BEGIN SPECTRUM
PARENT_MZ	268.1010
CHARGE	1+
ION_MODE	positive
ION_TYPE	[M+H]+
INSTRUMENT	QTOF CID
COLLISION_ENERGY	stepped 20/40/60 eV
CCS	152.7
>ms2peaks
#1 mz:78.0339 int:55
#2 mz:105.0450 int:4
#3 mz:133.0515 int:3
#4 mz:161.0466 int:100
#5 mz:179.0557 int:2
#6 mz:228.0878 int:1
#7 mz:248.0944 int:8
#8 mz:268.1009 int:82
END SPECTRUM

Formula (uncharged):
C11H11F2N5O
Identify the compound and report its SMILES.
c1cnc2c(nnn2C)c1C(=O)N1CCC(F)(F)C1
